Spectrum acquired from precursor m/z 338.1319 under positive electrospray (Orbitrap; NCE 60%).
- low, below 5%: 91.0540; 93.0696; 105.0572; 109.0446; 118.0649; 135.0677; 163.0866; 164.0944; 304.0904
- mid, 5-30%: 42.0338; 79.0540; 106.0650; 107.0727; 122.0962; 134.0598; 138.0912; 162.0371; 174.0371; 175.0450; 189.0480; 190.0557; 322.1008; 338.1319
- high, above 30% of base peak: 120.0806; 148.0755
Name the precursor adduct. [M+H]+. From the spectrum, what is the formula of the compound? C19H19N3OS. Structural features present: amide; aniline nitrogen; benzene ring; pyridine; thiophene. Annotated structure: CN(C)c1cccc(C(=O)NCc2ccnc(-c3ccsc3)c2)c1.
